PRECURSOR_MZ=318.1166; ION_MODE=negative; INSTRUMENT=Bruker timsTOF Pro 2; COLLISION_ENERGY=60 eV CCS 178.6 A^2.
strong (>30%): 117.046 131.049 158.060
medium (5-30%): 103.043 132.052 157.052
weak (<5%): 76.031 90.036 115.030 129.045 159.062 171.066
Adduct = [M-H]-
Neutral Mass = 319.1233
Candidate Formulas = C18H14FN5 (+1.7 ppm), C11H22N5O2PS (+2.2 ppm), C10H18FN7O2S (+3.8 ppm); 40 CHNOPSFCl formulas within 10 ppm
Formula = C18H14FN5
Fragments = 158.060 C8H6N4-; 157.052 C8H5N4-; 129.045 C8H5N2-
Smiles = Fc1cc(CNc2cccc(-c3nnc[nH]3)c2)c2ncccc2c1
